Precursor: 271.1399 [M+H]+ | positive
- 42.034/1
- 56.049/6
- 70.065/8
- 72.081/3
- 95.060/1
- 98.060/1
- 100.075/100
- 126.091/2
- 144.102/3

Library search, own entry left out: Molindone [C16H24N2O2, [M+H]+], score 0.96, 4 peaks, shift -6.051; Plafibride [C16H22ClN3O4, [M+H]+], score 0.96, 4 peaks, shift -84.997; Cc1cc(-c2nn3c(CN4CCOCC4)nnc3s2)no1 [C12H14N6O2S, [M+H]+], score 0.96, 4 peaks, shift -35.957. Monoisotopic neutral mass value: 270.1328. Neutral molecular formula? C11H18N4O4. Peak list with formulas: 100.075 C5H10NO+, 70.065 C4H8N+, 56.049 C3H6N+. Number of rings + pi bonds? 5. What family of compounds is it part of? Azoles / Imidazoles. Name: Morinidazole (R enantiomer). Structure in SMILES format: Cc1ncc([N+](=O)[O-])n1CC(O)CN1CCOCC1. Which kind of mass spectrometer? Orbitrap ID-X. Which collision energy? 60% (normalized).
